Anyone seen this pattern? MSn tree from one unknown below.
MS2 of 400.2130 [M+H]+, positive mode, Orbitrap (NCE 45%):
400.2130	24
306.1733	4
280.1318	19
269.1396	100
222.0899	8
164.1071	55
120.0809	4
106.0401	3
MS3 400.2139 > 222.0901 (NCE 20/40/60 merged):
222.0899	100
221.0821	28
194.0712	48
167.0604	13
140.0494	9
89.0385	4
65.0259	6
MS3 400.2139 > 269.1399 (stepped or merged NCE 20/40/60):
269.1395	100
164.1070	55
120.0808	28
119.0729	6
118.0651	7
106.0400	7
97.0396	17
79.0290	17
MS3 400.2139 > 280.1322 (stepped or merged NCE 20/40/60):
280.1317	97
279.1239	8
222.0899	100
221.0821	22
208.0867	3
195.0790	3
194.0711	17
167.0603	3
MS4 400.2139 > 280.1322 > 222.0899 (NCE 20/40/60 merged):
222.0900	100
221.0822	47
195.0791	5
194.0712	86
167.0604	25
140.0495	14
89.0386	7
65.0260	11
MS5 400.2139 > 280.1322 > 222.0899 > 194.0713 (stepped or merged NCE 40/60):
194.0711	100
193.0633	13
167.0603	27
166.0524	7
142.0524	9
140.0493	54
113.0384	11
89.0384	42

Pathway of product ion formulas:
C24H26N5O+ -(C8H10N)-> C16H16N4O+ -(C3H6O)-> C13H10N4+ -(CH2N)-> C12H8N3+
{"formula": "C24H25N5O", "smiles": "Cc1cc(C)cc(Nc2c(-c3ccc(N4CCOCC4)cc3)nc3cnccn23)c1", "name": "N-(3,5-DIMETHYLPHENYL)-2-[4-(MORPHOLIN-4-YL)PHENYL]IMIDAZO[1,2-A]PYRAZIN-3-AMINE"}
